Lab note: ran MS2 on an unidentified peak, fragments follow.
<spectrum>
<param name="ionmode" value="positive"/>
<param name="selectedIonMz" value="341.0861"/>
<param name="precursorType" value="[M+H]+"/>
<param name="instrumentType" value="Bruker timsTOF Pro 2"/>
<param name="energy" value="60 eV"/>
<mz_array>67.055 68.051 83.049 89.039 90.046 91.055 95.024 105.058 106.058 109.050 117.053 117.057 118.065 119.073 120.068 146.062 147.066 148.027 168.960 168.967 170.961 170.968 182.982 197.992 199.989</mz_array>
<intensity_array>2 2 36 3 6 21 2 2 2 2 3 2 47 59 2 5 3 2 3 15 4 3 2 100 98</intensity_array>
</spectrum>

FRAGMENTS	197.992 C8H9BrN+; 119.073 C8H9N+; 118.065 C8H8N+
FORMULA	C15H21BrN2O2
SMILES	O1CCC(CN(C)CC(=O)Nc2ccc(Br)cc2C)C1
